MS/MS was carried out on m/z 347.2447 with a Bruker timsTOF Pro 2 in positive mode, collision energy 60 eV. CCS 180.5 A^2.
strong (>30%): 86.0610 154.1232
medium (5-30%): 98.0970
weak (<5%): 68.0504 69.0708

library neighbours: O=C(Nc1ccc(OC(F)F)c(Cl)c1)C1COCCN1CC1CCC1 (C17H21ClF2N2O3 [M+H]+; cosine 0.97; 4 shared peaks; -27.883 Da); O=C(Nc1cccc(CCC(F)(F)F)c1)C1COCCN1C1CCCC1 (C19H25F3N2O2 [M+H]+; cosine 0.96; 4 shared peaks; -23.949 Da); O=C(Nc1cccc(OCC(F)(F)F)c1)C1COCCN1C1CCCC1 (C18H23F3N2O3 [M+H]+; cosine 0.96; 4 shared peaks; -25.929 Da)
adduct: [M+H]+
neutral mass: 346.2369
candidate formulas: C19H30N4O2 (+1.6 ppm), C12H27FN10O (+6.0 ppm), C16H34N4O2S (-8.2 ppm); 17 CHNOPSFCl formulas within 10 ppm
formula: C19H30N4O2
precursor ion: C19H31N4O2+
smiles: O=C(C1COCCN1C1CCCC1)N1CCC(Cn2cccn2)CC1
